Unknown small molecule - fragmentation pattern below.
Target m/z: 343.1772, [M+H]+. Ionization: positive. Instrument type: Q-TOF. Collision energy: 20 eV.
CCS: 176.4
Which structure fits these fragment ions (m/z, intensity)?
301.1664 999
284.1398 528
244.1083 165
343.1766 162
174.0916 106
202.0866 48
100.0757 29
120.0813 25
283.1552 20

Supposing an [M+H]+ ion, M works out to 343.1772 - 1.0073 = 342.1699 Da.
10 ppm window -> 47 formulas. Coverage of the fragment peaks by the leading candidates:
C11H22N10OS +0.1 ppm, 100%
C18H22N4O3 +2.1 ppm, 100%
C13H23ClN8O +4.6 ppm, 100%
Equal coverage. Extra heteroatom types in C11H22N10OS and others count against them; C18H22N4O3 stands (+2.1 ppm, RDBE 10).
Fragment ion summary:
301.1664 C16H21N4O2+, loss of ketene (C2H2O)
284.1398 C16H18N3O2+, loss of C2H5NO
244.1083 C13H14N3O2+, loss of C5H9NO
174.0916 C11H12NO+, loss of C7H11N3O2
Identified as CC(=O)NC(C)(C)c1noc(C2CC(=O)N(c3ccc(C)cc3)C2)n1 (molecular formula C18H22N4O3).
